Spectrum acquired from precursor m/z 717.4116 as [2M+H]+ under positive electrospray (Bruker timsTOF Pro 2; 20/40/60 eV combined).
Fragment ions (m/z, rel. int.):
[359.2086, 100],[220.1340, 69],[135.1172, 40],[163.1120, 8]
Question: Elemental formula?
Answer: C19H26N4O3
Question: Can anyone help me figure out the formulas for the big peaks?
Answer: 359.2086 C19H27N4O3+, 220.1340 C13H18NO2+, 163.1120 C11H15O+, 135.1172 C10H15+
Question: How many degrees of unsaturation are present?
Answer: 9
Question: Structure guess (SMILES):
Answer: O=C(CNC(=O)C12CC3CC(CC(C3)C1)C2)NCc1nc(C2CC2)no1
